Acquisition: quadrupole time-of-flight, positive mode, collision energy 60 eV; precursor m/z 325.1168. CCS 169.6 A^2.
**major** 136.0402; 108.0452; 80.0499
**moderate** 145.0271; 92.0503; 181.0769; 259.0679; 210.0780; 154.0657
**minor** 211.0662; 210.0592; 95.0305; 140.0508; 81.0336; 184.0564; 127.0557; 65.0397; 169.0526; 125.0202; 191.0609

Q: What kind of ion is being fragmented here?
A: [M+H]+
Q: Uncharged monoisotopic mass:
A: 324.1086
Q: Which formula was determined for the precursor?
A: C16H16F3N2O2+
Q: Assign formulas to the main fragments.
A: 259.0679 C14H9F2N2O+; 210.0780 C13H10N2O+; 145.0271 C7H4F3+; 136.0402 C7H6NO2+; 80.0499 C5H6N+
Q: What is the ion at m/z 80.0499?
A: C5H6N+
Q: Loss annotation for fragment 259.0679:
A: C2H7FO
Q: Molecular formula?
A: C16H15F3N2O2
Q: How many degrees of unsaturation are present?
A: 9
Q: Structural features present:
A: amide; benzene ring; pyridine; trifluoromethyl
Q: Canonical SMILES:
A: CCOc1nc(C)ccc1C(=O)Nc1ccccc1C(F)(F)F
